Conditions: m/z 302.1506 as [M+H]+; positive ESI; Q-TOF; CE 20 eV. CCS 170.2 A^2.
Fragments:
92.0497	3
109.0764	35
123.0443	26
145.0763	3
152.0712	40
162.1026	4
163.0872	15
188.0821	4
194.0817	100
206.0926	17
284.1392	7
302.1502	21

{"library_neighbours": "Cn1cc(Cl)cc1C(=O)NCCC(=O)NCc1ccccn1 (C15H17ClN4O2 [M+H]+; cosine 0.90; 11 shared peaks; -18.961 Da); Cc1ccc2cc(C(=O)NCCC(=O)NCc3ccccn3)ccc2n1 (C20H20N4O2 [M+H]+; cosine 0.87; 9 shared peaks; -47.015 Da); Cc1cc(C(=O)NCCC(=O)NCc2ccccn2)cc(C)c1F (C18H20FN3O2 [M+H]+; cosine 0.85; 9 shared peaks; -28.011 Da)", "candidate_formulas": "C10H25Cl2N5O (-1.0 ppm), C16H19N3O3 (+2.3 ppm), C12H23F3NO2P (+4.9 ppm), C9H24FN5OS2 (+8.9 ppm), C11H17F2N7O (-9.8 ppm); 30 CHNOPSFCl formulas within 10 ppm", "formula": "C16H19N3O3", "precursor_ion": "C16H20N3O3+", "smiles": "Cc1cc(C)c(C(=O)NCCC(=O)NCc2ccccn2)o1", "name": "3-[(3,5-dimethylfuran-2-yl)formamido]-N-[(pyridin-2-yl)methyl]propanamide"}
